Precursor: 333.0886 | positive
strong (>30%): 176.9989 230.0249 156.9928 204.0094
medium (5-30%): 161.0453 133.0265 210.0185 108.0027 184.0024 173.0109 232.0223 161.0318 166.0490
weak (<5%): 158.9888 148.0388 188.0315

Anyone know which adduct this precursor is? [M+H]+
Formula: C14H15F3N2O2S
Which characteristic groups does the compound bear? amide, methoxy, nitrile, thioether, benzene ring, trifluoromethyl
Give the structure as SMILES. COC(C)C(=O)Nc1cc(C(F)(F)F)ccc1SCCC#N
Identify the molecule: N-{2-[(2-cyanoethyl)sulfanyl]-5-(trifluoromethyl)phenyl}-2-methoxypropanamide
Instrument: Bruker timsTOF Pro 2
Energy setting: 60 eV
Collision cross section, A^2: 169.0
